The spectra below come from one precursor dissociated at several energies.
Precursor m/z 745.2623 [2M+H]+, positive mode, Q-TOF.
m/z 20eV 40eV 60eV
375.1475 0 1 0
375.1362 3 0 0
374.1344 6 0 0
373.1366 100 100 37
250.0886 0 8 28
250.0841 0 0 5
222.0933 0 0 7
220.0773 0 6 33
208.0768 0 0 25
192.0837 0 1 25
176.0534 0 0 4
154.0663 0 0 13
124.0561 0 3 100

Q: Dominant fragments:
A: 220.0773 C12H11FNO2+; 208.0768 C11H11FNO2+; 154.0663 C8H9FNO+; 124.0561 C7H7FN+
Q: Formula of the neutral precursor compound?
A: C20H18F2N2O3
Q: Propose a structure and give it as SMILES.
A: N1(c2cccc(F)c2)CC(C(=O)N2CCOc3cccc(F)c32)CCC1=O
